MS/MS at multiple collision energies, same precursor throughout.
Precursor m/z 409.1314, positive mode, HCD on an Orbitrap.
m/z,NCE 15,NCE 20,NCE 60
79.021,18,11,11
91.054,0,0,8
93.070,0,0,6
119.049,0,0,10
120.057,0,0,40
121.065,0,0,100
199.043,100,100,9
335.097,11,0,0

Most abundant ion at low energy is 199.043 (C9H11O3S+); at high energy it is 121.065 (C8H9O+).
Adduct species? [M+H]+. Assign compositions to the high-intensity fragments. 199.043 C9H11O3S+, 121.065 C8H9O+, 120.057 C8H8O+. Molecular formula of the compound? C20H24O7S. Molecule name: Tesaglitazar. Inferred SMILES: CCOC(Cc1ccc(OCCc2ccc(OS(C)(=O)=O)cc2)cc1)C(=O)O.
